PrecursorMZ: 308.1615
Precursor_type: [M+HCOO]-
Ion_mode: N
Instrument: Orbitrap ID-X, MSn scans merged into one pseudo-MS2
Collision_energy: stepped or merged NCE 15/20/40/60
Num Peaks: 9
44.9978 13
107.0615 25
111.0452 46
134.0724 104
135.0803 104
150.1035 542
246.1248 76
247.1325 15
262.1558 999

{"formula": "C14H21N3O2", "smiles": "C1CC(C(=O)Nc2cnc(C(C)(C)C)nc2)CCO1"}
